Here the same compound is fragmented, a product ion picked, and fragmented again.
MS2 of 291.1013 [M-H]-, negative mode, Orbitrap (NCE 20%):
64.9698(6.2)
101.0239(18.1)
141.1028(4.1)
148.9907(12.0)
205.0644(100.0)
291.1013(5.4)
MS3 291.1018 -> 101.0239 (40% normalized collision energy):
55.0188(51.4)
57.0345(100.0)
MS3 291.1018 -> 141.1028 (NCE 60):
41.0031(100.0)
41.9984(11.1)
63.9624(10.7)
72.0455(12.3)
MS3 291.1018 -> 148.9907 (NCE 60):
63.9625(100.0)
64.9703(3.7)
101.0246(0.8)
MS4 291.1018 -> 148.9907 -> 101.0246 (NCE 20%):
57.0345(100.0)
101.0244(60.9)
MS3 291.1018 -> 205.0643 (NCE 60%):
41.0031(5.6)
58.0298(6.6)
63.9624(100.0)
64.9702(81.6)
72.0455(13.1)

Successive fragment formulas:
C11H19N2O5S- -(C4H6O4S)-> C7H13N2O-
C11H19N2O5S- -(C7H14N2O)-> C4H5O4S- -(OS)-> C4H5O3-
C11H19N2O5S- -(C4H6O2)-> C7H13N2O3S-
- Which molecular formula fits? C11H20N2O5S
- Structure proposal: CC(=O)N1CCCN(S(=O)(=O)CCCC(=O)O)CC1
